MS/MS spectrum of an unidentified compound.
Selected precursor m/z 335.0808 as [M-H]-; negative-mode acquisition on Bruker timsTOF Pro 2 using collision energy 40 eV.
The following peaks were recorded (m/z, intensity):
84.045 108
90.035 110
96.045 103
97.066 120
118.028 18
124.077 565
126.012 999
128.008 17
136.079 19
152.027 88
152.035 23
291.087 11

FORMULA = C16H17ClN2O4
GROUPS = carboxylic acid, amide, lactam, benzene ring, aryl chloride
SMILES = O=C(O)C1CC1C(=O)NC1CCCN(c2ccccc2Cl)C1=O
